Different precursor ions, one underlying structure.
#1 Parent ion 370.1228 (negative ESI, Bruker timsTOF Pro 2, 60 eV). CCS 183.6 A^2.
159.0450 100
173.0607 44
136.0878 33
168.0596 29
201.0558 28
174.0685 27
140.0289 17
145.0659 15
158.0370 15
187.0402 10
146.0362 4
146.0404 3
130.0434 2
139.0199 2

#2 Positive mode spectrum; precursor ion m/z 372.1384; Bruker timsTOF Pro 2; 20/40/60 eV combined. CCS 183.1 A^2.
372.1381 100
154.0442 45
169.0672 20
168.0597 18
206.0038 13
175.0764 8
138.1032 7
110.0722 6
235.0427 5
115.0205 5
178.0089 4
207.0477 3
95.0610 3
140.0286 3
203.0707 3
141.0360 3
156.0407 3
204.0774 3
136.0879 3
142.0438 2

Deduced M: 371.1301 from 370.1228 as [M-H]-, 371.1311 from 372.1384 as [M+H]+.
1. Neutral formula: C19H21N3O3S
2. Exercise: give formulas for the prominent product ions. from the [M-H]- precursor, 201.0558 C12H9O3-; 173.0607 C11H9O2-; 168.0596 C7H10N3S-; 159.0450 C10H7O2-; 136.0878 C7H10N3-
3. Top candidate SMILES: CCc1cc2c(CSc3nnc(C4CC4)n3CC)cc(=O)oc2cc1O
